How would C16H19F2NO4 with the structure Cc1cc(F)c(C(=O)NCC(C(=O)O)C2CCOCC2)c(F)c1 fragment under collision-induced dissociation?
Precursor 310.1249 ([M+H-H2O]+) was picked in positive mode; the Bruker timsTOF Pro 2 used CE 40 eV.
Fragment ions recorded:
ProductMz	67.0547	77.0382	79.0534	81.0693	91.0539	93.0703	95.0493	97.0656	139.0760	155.0306
RelativeIntensity	11	2	2	8	7	5	100	14	3	64
